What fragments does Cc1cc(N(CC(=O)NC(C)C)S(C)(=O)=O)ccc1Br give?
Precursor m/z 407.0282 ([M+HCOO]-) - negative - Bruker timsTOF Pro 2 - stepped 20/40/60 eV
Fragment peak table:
63.9623:3[O2S-] 78.9197:20[Br-] 78.9863:100[CH3O2S-] 283.0456:52[C12H16BrN2O-] 361.0209:24[C13H18BrN2O3S-] 363.0247:5
